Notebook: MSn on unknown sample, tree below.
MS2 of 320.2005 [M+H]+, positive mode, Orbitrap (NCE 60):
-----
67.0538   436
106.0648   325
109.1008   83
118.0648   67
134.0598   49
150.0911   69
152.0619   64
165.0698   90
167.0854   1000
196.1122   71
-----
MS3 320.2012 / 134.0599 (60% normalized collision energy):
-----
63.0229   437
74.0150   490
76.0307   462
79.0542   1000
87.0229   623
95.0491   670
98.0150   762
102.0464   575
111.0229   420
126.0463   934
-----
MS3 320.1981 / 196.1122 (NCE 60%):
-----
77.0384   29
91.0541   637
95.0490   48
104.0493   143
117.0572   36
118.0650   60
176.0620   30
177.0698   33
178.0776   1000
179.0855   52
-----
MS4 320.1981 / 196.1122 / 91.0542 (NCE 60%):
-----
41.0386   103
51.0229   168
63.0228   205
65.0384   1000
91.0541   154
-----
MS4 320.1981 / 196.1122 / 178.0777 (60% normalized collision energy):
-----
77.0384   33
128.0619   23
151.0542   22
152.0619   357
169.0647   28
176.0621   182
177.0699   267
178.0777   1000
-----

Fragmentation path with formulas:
C22H26NO+, minus C14H18 gives C8H8NO+
C22H26NO+, minus C8H12O gives C14H14N+, minus C7H7N gives C7H7+
C22H26NO+, minus C8H12O gives C14H14N+, minus H4N gives C14H10+
FORMULA	C22H25NO
SMILES	O=C(NCCC1=CCCCC1)C(c1ccccc1)c1ccccc1
